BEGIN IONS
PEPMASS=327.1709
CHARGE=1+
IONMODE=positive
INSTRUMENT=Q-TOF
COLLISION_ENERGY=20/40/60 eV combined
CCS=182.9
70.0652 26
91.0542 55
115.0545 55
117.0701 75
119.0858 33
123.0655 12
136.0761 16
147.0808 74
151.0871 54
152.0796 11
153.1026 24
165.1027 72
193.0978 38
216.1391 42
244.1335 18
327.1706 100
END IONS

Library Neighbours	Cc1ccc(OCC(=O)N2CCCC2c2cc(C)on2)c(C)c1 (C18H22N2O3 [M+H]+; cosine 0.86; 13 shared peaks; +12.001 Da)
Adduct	[M+H]+
Formula	C19H22N2O3
Smiles	n1oc(C)cc1C1CCCN1C(=O)COc1ccc2c(c1)CCC2
